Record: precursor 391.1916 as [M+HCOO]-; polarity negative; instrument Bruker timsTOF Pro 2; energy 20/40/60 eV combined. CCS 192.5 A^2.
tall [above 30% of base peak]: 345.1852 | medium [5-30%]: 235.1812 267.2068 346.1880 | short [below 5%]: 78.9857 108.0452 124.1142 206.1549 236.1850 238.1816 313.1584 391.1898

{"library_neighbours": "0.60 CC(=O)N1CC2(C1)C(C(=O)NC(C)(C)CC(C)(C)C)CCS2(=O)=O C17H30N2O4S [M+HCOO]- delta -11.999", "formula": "C16H30N2O4S", "groups": "amide, methoxy, sulfonamide, piperidine", "smiles": "CCC1(CC)C(NC(=O)C2CCCN(S(C)(=O)=O)C2)CC1OC"}
